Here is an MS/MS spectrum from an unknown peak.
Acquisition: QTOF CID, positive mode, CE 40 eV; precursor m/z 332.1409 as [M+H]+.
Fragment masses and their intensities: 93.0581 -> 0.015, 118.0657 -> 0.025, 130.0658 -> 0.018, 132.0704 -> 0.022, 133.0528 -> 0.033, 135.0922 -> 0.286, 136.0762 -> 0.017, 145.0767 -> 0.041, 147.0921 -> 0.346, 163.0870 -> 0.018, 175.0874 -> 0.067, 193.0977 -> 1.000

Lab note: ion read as [M+H]+, so M = 332.1409 - 1.0073 = 331.1336 Da.
Mass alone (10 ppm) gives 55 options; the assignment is C17H18FN3O3, error +1.2 ppm, RDBE 10.
Formulas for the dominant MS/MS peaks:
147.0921 C9H11N2+, loss of C8H8FNO3
135.0922 C8H11N2+, loss of C9H8FNO3
Pieces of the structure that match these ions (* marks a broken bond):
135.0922 *Nc1cccc(NC(*)C)c1
These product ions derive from CC(Nc1cccc(NC(=O)CO)c1)C(=O)Nc1cccc(F)c1, molecular formula C17H18FN3O3.
